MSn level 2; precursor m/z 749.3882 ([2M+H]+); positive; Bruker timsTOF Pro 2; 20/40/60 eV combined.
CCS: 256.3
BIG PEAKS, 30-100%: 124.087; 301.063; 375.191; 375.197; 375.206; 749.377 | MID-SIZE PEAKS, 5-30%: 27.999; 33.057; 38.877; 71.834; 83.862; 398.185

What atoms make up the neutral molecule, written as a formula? C18H26N6OS
The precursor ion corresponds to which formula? C36H53N12O2S2+
Proposed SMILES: Cc1cnc(C(C)NC(=O)N2CCCCC2c2nnc3n2CCCC3)s1
